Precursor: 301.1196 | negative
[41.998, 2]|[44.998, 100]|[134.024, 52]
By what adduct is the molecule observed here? [M+HCOO]-
From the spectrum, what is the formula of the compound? C15H16N2O2
What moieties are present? amide, benzene ring, pyridine
Give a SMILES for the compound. CCC(=O)Nc1cccc(OCc2cccnc2)c1
Instrument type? Orbitrap ID-X
Energy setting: NCE 60%
